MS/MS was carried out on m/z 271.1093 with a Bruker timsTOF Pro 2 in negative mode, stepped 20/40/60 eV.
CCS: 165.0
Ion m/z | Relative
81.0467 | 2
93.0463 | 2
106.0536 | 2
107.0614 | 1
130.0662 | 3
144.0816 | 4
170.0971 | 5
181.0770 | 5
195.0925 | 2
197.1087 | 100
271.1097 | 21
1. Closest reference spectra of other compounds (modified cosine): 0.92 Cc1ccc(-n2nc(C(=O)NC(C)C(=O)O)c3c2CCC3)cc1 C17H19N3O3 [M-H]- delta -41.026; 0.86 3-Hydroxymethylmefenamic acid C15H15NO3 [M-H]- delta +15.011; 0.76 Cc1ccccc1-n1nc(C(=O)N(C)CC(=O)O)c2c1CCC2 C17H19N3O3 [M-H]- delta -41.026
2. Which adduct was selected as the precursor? [M-H]-
3. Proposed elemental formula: C15H16N2O3
4. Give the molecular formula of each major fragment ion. 197.1087 C13H13N2-, 181.0770 C12H9N2-
5. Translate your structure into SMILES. Cc1ccccc1-n1nccc1C1OCCC1C(=O)O
